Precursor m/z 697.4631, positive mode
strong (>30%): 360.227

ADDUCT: [2M+Na]+
NEUTRAL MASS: 337.2365
FORMULA: C18H31N3O3
PRECURSOR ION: C36H62N6NaO6+
FRAGMENTS: 360.227 C18H31N3NaO3+
INSTRUMENT: Bruker timsTOF Pro 2
COLLISION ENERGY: 40 eV
CCS: 265.4
